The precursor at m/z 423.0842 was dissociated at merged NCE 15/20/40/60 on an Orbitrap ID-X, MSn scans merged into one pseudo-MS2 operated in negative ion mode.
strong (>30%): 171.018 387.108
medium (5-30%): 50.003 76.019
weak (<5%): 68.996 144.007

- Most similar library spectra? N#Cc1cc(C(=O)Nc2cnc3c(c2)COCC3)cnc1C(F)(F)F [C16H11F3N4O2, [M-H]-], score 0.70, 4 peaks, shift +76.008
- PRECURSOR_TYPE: [M+Cl]-
- Molecular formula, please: C19H15F3N4O2
- Substructures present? amide, lactam, nitrile, benzene ring, pyridine, trifluoromethyl
- What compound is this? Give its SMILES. c1nc(C(F)(F)F)c(C#N)cc1C(=O)Nc1cccc(CN2CCCC2=O)c1
